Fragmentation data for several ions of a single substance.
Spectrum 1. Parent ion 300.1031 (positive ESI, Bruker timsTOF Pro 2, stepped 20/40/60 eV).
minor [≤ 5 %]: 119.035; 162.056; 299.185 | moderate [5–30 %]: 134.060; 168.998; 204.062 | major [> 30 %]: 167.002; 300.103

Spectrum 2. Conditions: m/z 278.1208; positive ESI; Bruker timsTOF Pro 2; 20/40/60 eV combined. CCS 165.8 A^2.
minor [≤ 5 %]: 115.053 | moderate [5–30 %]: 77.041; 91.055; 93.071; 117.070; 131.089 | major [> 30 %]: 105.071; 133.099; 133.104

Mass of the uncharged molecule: 277.1139 from 300.1031 as [M+Na]+, 277.1135 from 278.1208 as [M+H]+.
1. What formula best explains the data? C15H19NO2S
2. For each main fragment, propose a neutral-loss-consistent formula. from the [M+H]+ precursor, 133.099 C10H13+; 117.070 C9H9+; 105.071 C8H9+; 93.071 C7H9+; 91.055 C7H7+
3. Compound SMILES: c1cc(CS(=O)Cc2cc(C)on2)ccc1C(C)C
